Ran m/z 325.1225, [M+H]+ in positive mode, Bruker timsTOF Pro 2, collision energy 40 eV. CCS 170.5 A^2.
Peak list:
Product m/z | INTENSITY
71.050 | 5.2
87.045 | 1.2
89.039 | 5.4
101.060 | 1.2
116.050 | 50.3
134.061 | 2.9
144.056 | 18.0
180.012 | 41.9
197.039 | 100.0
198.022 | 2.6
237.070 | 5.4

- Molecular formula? C15H20N2O4S
- 2D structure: Cc1cccc(S(=O)(=O)NC(C)COC2CCOC2)c1C#N
- What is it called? 2-cyano-3-methyl-N-[1-(oxolan-3-yloxy)propan-2-yl]benzene-1-sulfonamide
